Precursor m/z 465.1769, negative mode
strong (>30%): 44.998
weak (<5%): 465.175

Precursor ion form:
[M+HCOO]-
Elemental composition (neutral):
C22H28O8
Annotated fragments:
44.998 CHO2-
What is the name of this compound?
Teumarin
Compound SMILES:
CC(=O)OCC12C(O)CC(C)C3(CC(c4ccoc4)OC3=O)C1CC(O)CC21CO1
Which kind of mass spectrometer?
Orbitrap ID-X
Collision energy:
NCE 20%
